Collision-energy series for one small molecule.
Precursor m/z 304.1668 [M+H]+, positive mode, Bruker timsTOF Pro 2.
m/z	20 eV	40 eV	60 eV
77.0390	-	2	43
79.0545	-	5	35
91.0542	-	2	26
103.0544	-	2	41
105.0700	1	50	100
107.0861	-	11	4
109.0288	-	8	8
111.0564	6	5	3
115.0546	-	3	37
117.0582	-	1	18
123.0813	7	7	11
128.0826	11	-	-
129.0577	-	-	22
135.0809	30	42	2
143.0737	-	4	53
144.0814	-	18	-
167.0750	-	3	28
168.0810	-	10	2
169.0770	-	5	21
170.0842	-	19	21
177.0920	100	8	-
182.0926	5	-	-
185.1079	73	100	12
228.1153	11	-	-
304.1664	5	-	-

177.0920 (C11H13O2+) is most intense at low collision energy but is overtaken by 105.0700 (C8H9+) at high collision energy.
Q: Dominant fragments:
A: 228.1153 C13H14N3O+, 177.0920 C11H13O2+, 167.0750 C12H9N+, 144.0814 C10H10N+, 143.0737 C10H9N+, 135.0809 C9H11O+, 129.0577 C9H7N+, 128.0826 C5H10N3O+
Q: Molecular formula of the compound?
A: C16H21N3O3
Q: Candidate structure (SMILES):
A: Cc1cc(C)cc(OCCC(=O)NC(C)c2nc(C)no2)c1
